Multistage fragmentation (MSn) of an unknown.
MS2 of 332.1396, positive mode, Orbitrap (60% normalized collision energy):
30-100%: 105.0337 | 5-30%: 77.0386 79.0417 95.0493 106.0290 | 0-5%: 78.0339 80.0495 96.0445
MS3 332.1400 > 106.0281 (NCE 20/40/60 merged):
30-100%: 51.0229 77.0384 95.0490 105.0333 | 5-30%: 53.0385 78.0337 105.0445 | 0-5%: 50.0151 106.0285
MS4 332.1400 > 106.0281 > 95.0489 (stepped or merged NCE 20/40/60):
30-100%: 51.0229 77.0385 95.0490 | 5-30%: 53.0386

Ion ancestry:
C20H18N3O2+ -(C14H14N2O)-> C6H4NO+
Adduct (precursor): [M+H]+. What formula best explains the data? C20H17N3O2. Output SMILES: Cc1cc(NC(=O)c2ccncc2)ccc1NC(=O)c1ccccc1.
